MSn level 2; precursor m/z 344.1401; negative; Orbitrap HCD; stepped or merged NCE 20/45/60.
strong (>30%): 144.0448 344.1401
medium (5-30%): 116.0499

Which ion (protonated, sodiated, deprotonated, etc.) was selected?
[M-H]-
Formulas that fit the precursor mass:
C21H19N3O2 (-1.0 ppm), C12H28ClN3O4S (-4.4 ppm), C12H27NO8S (+4.7 ppm); 30 CHNOPSFCl formulas within 5 ppm
Top-ranked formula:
C21H19N3O2
Label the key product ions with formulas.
144.0448 C9H6NO-, 116.0499 C8H6N-
Rings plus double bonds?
14
Identify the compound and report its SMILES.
Cn1cc(CCNC(=O)c2cc(=O)[nH]c3ccccc23)c2ccccc21
